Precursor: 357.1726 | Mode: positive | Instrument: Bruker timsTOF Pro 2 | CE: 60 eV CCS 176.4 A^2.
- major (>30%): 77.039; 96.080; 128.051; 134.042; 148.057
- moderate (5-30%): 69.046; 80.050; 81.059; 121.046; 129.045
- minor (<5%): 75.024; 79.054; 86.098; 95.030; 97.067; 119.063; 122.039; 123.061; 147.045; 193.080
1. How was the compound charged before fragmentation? [M+H]+
2. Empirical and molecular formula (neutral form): C19H21FN4O2
3. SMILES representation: N#Cc1ccc(CCC(=O)NC2CC(Cn3ccnc3)CC2O)c(F)c1
4. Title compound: rac-3-(4-cyano-2-fluorophenyl)-N-[(1R,2R)-2-hydroxy-4-[(1H-imidazol-1-yl)methyl]cyclopentyl]propanamide
